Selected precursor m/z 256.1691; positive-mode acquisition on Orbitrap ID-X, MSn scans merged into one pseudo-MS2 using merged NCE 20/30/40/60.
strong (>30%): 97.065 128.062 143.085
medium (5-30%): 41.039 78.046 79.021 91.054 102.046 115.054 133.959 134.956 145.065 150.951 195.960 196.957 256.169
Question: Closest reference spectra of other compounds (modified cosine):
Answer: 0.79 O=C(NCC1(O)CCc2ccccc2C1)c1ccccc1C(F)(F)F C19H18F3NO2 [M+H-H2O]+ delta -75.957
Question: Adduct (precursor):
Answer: [M+H-H2O]+
Question: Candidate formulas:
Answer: C7H21F2N7O2 (-0.3 ppm), C12H24ClN5 (+1.3 ppm), C17H23NO2 (-1.8 ppm), C10H20FN7O (+3.9 ppm), C10H23N7S (-4.3 ppm); 6 CHNOPSFCl formulas within 5 ppm
Question: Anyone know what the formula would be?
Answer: C17H23NO2
Question: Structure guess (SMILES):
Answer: CC1(C)CC1C(=O)NCC1CCC(c2ccccc2)O1
